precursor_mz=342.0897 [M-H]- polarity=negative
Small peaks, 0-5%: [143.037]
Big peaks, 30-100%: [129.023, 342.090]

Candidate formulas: C14H19Cl2N5O (+0.9 ppm), C11H19ClF5NO3 (-1.1 ppm), C10H20ClFN5O3P (-1.9 ppm), C20H13N3O3 (+3.7 ppm); 82 CHNOPSFCl formulas within 10 ppm. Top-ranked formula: C14H19Cl2N5O. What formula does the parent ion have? C14H18Cl2N5O-. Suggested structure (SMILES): Cc1nn(CCNC(=O)Cn2nc(C)c(Cl)c2C)c(C)c1Cl. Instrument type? Bruker timsTOF Pro 2. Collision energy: 20 eV. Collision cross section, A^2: 183.3.
